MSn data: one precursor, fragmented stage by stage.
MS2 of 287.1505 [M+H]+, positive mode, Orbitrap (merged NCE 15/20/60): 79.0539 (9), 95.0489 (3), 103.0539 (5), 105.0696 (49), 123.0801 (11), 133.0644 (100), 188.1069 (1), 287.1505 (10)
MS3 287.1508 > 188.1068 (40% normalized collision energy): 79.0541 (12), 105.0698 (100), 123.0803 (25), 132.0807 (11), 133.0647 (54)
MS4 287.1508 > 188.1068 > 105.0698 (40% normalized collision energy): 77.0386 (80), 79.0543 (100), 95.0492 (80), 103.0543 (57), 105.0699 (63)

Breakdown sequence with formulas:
C15H19N4O2+ -(C3H5N3O)-> C12H14NO+ -(C4H5NO)-> C8H9+
formula	C15H18N4O2
smiles	Cc1ccc(C)c(C(=O)N2CC(n3cc(CO)nn3)C2)c1
